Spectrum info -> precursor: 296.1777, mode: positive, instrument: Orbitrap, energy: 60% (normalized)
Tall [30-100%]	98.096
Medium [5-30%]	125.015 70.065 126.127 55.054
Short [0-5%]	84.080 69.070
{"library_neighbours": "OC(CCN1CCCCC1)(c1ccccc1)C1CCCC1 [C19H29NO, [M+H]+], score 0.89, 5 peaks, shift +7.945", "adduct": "[M+H]+", "neutral_mass": "295.1703", "candidate_formulas": "C17H26ClNO (+0.4 ppm), C8H22FN9S (+0.4 ppm), C16H26NO2P (+1.0 ppm), C12H23F2N3O3 (-1.1 ppm), C15H22FN3O2 (+2.8 ppm); 8 CHNOPSFCl formulas within 5 ppm", "formula": "C17H26ClNO", "precursor_ion": "C17H27ClNO+", "smiles": "Clc1ccc(CCCOCCCN2CCCCC2)cc1", "name": "Pitolisant"}
